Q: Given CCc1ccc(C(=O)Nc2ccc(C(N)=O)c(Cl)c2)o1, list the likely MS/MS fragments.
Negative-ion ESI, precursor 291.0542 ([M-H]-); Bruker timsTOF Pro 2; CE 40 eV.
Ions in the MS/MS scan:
+, below 5%: 159.0205 [C8H3N2O2-],194.9966 [C8H4ClN2O2-]
++, 5-30%: 121.0287 [C7H5O2-],133.0406 [C7H5N2O-],151.9897 [C7H3ClNO-]
+++, above 30% of base peak: 95.0506 [C6H7O-],169.0173 [C7H6ClN2O-]
CCS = 171.6
